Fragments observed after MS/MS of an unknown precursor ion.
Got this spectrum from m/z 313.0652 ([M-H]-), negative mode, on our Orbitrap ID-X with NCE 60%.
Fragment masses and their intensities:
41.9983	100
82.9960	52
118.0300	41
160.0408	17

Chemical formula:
C16H14N2O3S
Which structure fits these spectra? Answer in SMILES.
c1ccc(C(=O)NCCNc2cc(=O)oc3ccccc23)s1
